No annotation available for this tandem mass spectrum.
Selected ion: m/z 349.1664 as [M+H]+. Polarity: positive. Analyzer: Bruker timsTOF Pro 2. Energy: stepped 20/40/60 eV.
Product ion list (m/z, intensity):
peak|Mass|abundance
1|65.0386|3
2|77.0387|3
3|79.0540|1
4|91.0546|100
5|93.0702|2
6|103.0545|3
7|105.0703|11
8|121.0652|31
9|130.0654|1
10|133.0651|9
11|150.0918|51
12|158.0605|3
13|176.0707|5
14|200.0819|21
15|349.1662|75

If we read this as [M+H]+, the neutral should be 349.1664 - 1.0073 = 348.1591 Da.
Mass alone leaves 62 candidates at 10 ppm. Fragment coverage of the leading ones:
C13H20N10S -0.5 ppm, 100%
C20H20N4O2 +1.4 ppm, 100%
C17H21FN4O3 -1.9 ppm, 100%
C18H25N2O3P -3.3 ppm, 100%
C15H21ClN8 +3.9 ppm, 100%
On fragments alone C20H20N4O2 and C13H20N10S are a draw. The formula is C20H20N4O2 (+1.4 ppm, RDBE 13).
MS2 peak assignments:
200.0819 C11H10N3O+, loss of C9H11NO
150.0918 C9H12NO+, loss of C11H9N3O
121.0652 C8H9O+, loss of C12H12N4O
105.0703 C8H9+, loss of C12H12N4O2
91.0546 C7H7+, loss of C13H14N4O2; benzyl/tropylium
The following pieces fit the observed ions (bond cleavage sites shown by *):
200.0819 *C(=O)Nc1ccn(Cc2ccccc2)n1
150.0918 *N1CCc2ccc(O)cc2C1
91.0546 *Cc1ccccc1
Verdict: O=C(Nc1ccn(Cc2ccccc2)n1)N1CCc2ccc(O)cc2C1 (formula C20H20N4O2).
Isomeric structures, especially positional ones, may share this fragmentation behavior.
